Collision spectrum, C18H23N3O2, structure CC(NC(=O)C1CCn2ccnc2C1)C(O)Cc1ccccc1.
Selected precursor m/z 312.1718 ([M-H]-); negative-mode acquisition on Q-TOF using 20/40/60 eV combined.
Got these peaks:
{"moz": [91.055, 121.077, 147.055, 202.099, 220.109, 294.162, 312.175],
 "height": [6.5, 3.4, 5.9, 3.1, 100.0, 28.9, 4.0]}
